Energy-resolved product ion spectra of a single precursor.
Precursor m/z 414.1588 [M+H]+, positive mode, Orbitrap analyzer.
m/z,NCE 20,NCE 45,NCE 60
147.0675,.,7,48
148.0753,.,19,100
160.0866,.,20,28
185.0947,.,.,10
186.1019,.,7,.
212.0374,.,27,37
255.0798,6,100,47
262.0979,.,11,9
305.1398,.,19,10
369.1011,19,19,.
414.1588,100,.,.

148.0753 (C9H10NO+) becomes the base peak at high energy, while 414.1588 (C20H24N5O3S+) holds that role at low energy.
- Can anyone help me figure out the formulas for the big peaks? 369.1011 C18H17N4O3S+, 305.1398 C18H17N4O+, 255.0798 C11H15N2O3S+, 212.0374 C9H10NO3S+, 160.0866 C9H10N3+, 148.0753 C9H10NO+
- Top-ranked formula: C20H23N5O3S
- What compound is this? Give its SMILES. Cc1cc(-c2cccnc2)nn1CCNC(=O)c1ccc(S(=O)(=O)N(C)C)cc1
